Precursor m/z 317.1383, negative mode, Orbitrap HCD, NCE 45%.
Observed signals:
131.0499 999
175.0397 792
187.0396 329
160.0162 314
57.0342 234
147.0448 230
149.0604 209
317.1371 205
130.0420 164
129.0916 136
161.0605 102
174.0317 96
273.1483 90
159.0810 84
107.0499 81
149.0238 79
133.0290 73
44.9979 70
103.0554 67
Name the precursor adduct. [M-H]-
What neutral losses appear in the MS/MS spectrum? CO2 (carbon dioxide) to 273.1483
Formula: C18H22O5
Putative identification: (S,E)-Zearalenone
Best-matching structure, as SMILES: CC1CCCC(=O)CCCC=Cc2cc(O)cc(O)c2C(=O)O1
Top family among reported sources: Nectriaceae
